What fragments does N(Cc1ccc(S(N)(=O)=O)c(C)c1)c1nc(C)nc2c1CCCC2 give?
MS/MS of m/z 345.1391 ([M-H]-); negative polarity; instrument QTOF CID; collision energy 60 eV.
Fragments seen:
183.036 7
162.103 100 C9H12N3-
158.073 11 C9H8N3-
134.071 15 C7H8N3-
79.981 10 H2NO2S-
Ion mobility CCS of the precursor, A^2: 208.2
